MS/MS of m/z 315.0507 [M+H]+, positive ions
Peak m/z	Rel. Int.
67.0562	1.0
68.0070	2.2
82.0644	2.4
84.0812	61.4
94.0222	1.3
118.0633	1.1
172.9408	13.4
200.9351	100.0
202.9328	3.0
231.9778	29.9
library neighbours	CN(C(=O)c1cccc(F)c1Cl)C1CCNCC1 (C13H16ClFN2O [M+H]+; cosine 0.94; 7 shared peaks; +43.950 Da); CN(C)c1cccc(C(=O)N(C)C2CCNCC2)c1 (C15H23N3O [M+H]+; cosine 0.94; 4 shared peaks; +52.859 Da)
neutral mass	314.0430
formula	C13H16BrFN2O
diagnostic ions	84.0812 = tetrahydropyridinium (piperidine type)
smiles	CN(C(=O)c1cc(F)ccc1Br)C1CCNCC1
name	2-bromo-5-fluoro-N-methyl-N-(piperidin-4-yl)benzamide
instrument	Bruker timsTOF Pro 2
collision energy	40 eV
ccs	158.8
